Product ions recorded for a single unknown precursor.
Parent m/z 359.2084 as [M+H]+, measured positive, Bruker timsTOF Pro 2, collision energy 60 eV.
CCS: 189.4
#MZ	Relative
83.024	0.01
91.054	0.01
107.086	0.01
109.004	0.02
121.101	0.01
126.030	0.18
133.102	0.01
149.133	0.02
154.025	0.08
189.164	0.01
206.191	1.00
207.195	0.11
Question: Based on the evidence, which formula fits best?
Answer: C19H26N4O3
Question: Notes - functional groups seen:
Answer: amide, aniline nitrogen, piperidine, pyrimidine
Question: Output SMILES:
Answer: Nc1c(C(=O)N2CCC3(CC2)C2CC4CC(C2)CC3C4)[nH]c(=O)[nH]c1=O
